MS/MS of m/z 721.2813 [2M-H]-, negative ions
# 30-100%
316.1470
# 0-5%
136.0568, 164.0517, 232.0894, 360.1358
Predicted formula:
C18H20FN3O4
Sum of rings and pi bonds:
10
Compound:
2-(4-fluoro-3-methylphenyl)-2-{[1-(oxan-4-yl)-1H-pyrazol-3-yl]formamido}acetic acid
What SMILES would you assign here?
Cc1cc(C(NC(=O)c2ccn(C3CCOCC3)n2)C(=O)O)ccc1F
MS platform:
Bruker timsTOF Pro 2
CE:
40 eV
CCS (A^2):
268.7
